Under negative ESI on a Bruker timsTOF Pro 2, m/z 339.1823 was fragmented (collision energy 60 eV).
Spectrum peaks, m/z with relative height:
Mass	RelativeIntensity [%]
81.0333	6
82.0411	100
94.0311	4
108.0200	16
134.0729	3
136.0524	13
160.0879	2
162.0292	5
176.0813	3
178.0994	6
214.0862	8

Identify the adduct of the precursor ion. [M-H]-
Precursor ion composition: C19H23N4O2-
Peak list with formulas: 136.0524 C6H6N3O-; 108.0200 C4H2N3O-; 82.0411 C3H4N3-
Provide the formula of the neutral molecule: C19H24N4O2
Total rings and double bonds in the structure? 10
Structure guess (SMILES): Cc1ccc(CN2CC(C(=O)Nc3ccnn3C(C)C)CC2=O)cc1
